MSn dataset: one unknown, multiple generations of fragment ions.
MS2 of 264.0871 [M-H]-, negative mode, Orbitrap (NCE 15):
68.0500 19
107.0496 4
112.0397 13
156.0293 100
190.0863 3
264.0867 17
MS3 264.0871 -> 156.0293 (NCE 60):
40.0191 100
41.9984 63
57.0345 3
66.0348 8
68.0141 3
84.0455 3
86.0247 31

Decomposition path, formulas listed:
C13H14NO5- -(C7H8O)-> C6H6NO4-
formula: C13H15NO5
name: 4-Cbz-Morpholine-3-carboxylic acid
smiles: O=C(O)C1COCCN1C(=O)OCc1ccccc1
